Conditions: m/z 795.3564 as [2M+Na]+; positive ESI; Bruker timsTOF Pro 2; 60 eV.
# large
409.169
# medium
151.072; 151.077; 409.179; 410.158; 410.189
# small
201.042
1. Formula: C21H26N2O5
2. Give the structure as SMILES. COc1ccc(CN(C)C(C)C(=O)Nc2ccc3c(c2)OCCO3)c(OC)c1
